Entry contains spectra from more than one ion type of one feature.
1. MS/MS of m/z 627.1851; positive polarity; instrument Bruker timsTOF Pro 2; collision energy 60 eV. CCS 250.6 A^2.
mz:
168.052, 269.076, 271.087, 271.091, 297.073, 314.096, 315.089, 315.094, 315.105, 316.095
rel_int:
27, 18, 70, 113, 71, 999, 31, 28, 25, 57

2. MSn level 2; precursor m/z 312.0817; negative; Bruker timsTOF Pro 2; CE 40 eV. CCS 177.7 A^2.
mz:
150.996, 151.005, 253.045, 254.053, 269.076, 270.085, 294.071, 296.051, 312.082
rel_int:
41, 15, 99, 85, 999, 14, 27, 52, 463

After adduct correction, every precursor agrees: 313.0889 from 627.1851 as [2M+H]+, 313.0890 from 312.0817 as [M-H]-.
Which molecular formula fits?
C16H15N3O2S
Fragmentation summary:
from the [M-H]- precursor, 296.051 C15H10N3O2S-, 269.076 C15H13N2OS-, 254.053 C14H10N2OS-, 253.045 C14H9N2OS-, 150.996 C6H3N2OS-
Assigned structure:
CC(C)c1csc2nc(-c3cccc(C(N)=O)c3)[nH]c(=O)c12
